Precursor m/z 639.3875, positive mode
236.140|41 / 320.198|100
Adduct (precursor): [2M+H]+
Formula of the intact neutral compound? C17H25N3O3
Major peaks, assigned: 320.198 C17H26N3O3+; 236.140 C12H18N3O2+
Annotated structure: CC(C)CC(=O)N1CCC(NC(=O)c2cccc(=O)n2C)CC1
Instrument: Bruker timsTOF Pro 2
Which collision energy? 20/40/60 eV combined
Collision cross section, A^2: 260.1
